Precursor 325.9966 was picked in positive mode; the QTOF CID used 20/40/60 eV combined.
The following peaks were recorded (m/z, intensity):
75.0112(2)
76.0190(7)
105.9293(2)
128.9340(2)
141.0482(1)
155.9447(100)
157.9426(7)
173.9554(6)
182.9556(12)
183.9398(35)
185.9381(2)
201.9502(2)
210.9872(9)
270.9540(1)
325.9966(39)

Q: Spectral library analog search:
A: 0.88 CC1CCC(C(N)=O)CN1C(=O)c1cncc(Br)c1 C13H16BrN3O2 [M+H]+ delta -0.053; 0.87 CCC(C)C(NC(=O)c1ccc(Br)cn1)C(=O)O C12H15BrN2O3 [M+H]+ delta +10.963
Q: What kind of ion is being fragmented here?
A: [M+H]+
Q: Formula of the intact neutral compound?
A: C12H12BrN3OS
Q: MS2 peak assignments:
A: 183.9398 C6H3BrNO+; 182.9556 C6H4BrN2+; 155.9447 C5H3BrN+
Q: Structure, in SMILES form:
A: CCN(C(=O)c1ccc(Br)cn1)c1nc(C)cs1
Q: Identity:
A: 5-bromo-N-ethyl-N-(4-methyl-1,3-thiazol-2-yl)pyridine-2-carboxamide
